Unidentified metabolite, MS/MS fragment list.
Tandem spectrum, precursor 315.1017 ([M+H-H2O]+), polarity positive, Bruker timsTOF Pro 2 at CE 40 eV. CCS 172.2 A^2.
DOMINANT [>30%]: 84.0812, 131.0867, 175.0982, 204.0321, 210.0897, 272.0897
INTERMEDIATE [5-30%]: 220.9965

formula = C16H17ClN4O2
rdbe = 10
smiles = O=C1CCCC(CNC(=O)c2ccn(-c3ccccc3Cl)n2)N1
name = 1-(2-chlorophenyl)-N-{[(2R)-6-oxopiperidin-2-yl]methyl}-1H-pyrazole-3-carboxamide
